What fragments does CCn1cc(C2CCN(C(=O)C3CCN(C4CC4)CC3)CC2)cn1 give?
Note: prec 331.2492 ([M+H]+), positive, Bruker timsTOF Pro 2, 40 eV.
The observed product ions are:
331.249; 6 <C19H31N4O+>
274.192; 10 <C16H24N3O+>
180.150; 6 <C10H18N3+>
152.108; 100 <C9H14NO+>
134.097; 7 <C9H12N+>
124.112; 32 <C8H14N+>
96.081; 5 <C6H10N+>
CCS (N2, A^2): 188.6
